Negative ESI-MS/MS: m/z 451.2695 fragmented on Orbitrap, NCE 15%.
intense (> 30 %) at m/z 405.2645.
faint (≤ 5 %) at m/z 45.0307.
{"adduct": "[M+HCOO]-", "formula": "C24H38O5", "fragments": "405.2645 C24H37O5-", "rdbe": "6", "smiles": "CC(CCC(=O)O)C1CCC2C3C(=O)CC4CC(O)CCC4(C)C3CC(O)C12C", "name": "3alpha,12alpha-Dihydroxy-7-ketocholanic acid"}
